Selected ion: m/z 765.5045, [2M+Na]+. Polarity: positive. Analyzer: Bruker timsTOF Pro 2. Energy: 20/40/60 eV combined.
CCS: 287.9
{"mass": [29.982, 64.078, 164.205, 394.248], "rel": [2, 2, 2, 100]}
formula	C22H33N3O2
precursor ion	C44H66N6NaO4+
rdbe	8
